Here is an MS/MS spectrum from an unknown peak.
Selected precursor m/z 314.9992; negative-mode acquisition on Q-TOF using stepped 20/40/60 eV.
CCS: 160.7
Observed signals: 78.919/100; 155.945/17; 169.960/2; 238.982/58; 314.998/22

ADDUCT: [M-H]-
NEUTRAL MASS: 316.0059
PRECURSOR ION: C11H12BrN2O4-
FORMULA: C11H13BrN2O4
GROUPS: carboxylic acid; amide; methoxy; pyridine; aryl bromide
SMILES: c1cncc(Br)c1C(=O)NC(C)(COC)C(=O)O
